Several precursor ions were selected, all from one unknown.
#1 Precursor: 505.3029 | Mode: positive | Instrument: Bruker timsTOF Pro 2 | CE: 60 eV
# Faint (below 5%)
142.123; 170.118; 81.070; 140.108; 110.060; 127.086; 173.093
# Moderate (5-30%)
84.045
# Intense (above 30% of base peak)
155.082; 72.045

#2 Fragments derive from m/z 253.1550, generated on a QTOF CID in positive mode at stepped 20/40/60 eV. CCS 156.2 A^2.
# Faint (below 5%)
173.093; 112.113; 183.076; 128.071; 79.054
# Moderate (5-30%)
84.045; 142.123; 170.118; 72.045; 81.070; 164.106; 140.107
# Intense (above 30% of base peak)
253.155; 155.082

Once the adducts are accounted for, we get 252.1478 from 505.3029 as [2M+H]+, 252.1477 from 253.1550 as [M+H]+.
FORMULA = C13H20N2O3
FRAGMENTS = from the [2M+H]+ precursor, 155.082 C7H11N2O2+; 142.123 C8H16NO+; 84.045 C4H6NO+; 72.045 C3H6NO+
SMILES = CC1(C2CC2)COCCN1C(=O)C1CCC(=O)N1
NAME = (5S)-5-(3-cyclopropyl-3-methylmorpholine-4-carbonyl)pyrrolidin-2-one
